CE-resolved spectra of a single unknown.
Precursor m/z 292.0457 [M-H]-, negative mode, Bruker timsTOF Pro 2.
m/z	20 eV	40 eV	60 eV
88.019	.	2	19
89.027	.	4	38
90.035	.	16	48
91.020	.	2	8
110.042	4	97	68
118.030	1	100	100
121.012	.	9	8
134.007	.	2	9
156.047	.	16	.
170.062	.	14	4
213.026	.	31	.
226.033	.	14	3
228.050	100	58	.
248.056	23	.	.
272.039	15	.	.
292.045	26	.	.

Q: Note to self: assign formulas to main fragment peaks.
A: 272.039 C14H10NO3S-; 248.056 C13H11FNOS-; 226.033 C13H8NOS-; 213.026 C12H7NOS-; 170.062 C8H9FNO2-; 156.047 C7H7FNO2-; 118.030 C7H4NO-; 110.042 C6H5FN-
Q: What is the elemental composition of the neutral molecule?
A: C14H12FNO3S
Q: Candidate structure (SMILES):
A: CC(C(=O)Nc1cc(C(=O)O)ccc1F)c1ccsc1
